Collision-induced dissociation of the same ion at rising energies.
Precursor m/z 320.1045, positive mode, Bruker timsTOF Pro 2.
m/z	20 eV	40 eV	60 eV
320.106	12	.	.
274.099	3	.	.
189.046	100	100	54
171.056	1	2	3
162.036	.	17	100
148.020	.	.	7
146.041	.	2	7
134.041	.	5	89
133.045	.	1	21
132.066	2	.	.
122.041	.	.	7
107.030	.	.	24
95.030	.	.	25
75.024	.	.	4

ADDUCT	[M+H]+
FRAGMENTS	189.046 C10H6FN2O+; 95.030 C6H4F+
FORMULA	C15H14FN3O4
SMILES	O=C(O)C1CN(C(=O)c2c[nH]nc2-c2ccc(F)cc2)CCO1
NAME	4-[3-(4-fluorophenyl)-1H-pyrazole-4-carbonyl]morpholine-2-carboxylic acid
